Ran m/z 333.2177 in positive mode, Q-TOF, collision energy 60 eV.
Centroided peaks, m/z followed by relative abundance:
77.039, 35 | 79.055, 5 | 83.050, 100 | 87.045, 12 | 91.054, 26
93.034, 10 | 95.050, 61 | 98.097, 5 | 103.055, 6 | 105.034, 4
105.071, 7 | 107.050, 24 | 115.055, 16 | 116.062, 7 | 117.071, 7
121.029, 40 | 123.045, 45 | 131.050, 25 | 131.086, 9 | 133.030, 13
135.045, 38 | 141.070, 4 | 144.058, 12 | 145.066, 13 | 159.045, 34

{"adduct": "[M+H]+", "formula": "C19H28N2O3", "groups": "amide; secondary amine; benzene ring; piperidine", "smiles": "CNCC1CCCN(C(=O)c2ccccc2OCC2CCCO2)C1", "name": "methyl[(1-{2-[(oxolan-2-yl)methoxy]benzoyl}piperidin-3-yl)methyl]amine"}
